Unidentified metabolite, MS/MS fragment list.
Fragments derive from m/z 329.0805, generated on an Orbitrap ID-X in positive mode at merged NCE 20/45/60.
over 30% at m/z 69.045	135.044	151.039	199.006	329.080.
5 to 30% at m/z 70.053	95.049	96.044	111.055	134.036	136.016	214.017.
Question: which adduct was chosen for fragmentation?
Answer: [M+H]+
Question: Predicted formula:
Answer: C13H16N2O6S
Question: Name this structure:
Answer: 2-methoxy-5-[(1-methyl-5-oxopyrrolidin-3-yl)sulfamoyl]benzoic acid
Question: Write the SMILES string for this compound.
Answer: COc1ccc(S(=O)(=O)NC2CC(=O)N(C)C2)cc1C(=O)O
